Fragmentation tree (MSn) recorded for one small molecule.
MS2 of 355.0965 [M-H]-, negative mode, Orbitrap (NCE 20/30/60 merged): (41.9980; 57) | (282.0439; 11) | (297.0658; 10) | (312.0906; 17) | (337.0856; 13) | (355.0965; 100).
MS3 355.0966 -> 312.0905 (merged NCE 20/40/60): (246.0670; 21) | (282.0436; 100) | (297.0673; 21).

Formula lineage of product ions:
C18H16ClN4O2- -(CHNO)-> C17H15ClN3O-
{"formula": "C18H17ClN4O2", "smiles": "COc1cc2c(NC(C)c3ccccn3)c(C(N)=O)cnc2cc1Cl"}
